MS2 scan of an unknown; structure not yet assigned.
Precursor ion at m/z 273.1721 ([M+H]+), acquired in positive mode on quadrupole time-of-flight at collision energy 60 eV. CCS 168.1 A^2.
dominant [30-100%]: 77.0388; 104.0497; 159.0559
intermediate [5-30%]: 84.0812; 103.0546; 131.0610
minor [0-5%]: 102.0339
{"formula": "C15H20N4O", "groups": "amide; secondary amine; benzene ring; piperidine; pyrazole", "smiles": "CNC1CCCN(C(=O)c2n[nH]c3ccc(C)cc23)C1"}
